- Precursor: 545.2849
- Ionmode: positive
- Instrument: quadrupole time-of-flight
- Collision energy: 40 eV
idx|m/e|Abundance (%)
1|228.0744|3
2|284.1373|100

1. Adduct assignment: [2M+Na]+
2. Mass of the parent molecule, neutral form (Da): 261.1477
3. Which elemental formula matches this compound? C14H19N3O2
4. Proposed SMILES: CC(C)Oc1cccnc1-c1nc(C(C)(C)C)no1
